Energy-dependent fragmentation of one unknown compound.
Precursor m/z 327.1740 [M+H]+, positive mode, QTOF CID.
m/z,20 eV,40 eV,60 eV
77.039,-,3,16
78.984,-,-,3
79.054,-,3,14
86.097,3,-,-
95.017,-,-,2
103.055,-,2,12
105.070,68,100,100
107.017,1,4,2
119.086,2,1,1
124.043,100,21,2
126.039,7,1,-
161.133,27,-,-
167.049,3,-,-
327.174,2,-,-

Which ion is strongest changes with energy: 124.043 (C3H10NO2S+) at the low end, 105.070 (C8H9+) at the high end.
formula	C16H26N2O3S
smiles	Cc1ccccc1C(CC(C)C)NC(=O)NCCS(C)(=O)=O
